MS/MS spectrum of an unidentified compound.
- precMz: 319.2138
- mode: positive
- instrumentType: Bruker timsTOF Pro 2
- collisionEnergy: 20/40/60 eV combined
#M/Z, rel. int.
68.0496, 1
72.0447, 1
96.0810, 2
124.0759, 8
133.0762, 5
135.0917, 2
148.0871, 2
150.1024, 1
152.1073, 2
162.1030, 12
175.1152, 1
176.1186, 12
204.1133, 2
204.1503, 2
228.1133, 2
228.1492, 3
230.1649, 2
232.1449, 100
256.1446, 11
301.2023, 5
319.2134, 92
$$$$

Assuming [M+H]+, subtracting the adduct gives 319.2138 - 1.0073 = 318.2065 Da for the neutral.
For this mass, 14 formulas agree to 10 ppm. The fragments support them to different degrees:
C17H26N4O2 +3.0 ppm, 92%
C12H27ClN8 +5.7 ppm, 67%
C12H26F4N4O +7.1 ppm, 12%
C10H23FN10O +7.8 ppm, 82%
Selected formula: C17H26N4O2 (error +3.0 ppm, RDBE 7).
Peak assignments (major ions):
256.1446 C15H18N3O+, loss of C2H9NO
232.1449 C13H18N3O+, loss of C4H9NO
176.1186 C10H14N3+, loss of C7H13NO2
162.1030 C9H12N3+, loss of C8H15NO2
124.0759 C7H10NO+, loss of C10H17N3O
Pretty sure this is c1(C2CC2)nc(C)cc(N2CCCC(O)(CC(=O)N(C)C)C2)n1 - formula checks out as C17H26N4O2.
